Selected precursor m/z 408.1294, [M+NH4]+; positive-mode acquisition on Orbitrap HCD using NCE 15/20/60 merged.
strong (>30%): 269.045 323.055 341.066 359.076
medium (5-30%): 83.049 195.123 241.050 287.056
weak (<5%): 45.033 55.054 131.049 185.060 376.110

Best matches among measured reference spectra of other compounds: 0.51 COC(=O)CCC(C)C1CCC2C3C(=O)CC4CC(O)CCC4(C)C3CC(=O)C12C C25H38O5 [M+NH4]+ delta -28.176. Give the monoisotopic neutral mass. 390.0951. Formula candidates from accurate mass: C19H18O9 (+1.3 ppm), C13H19N4O8P (+3.9 ppm), C12H22Cl2F2N6S (-4.1 ppm), C15H18Cl2F2N6 (+4.5 ppm), C14H18F4O8 (+4.6 ppm); 93 CHNOPSFCl formulas within 5 ppm. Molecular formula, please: C19H18O9. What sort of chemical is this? Phenylpropanoids and polyketides / Depsides and depsidones. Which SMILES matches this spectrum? OCc1c(O)cc(C)c2c1Oc1c(C)c(C(=O)O)c(O)c(COC)c1OC2=O.
